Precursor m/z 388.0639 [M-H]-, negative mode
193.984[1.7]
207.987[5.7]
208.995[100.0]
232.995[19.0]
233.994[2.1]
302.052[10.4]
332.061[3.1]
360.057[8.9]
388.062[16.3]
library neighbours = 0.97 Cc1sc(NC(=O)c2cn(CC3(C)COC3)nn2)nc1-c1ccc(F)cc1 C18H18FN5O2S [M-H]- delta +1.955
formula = C17H16ClN5O2S
groups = amide, benzene ring, thiazole, aryl chloride
smiles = CC1(Cn2cc(C(=O)Nc3nc(-c4ccc(Cl)cc4)cs3)nn2)COC1
instrument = Bruker timsTOF Pro 2
collision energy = 20 eV
ccs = 203.9
